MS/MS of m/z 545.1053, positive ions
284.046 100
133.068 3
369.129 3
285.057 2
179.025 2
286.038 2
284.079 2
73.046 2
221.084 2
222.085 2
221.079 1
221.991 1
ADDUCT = [2M+Na]+
NEUTRAL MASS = 261.0572
FORMULA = C12H11N3O2S
PRECURSOR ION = C24H22N6NaO4S2+
SMILES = CCc1c(C)sc2nc(-c3ccon3)[nH]c(=O)c12
INSTRUMENT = Bruker timsTOF Pro 2
COLLISION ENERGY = stepped 20/40/60 eV
CCS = 224.3
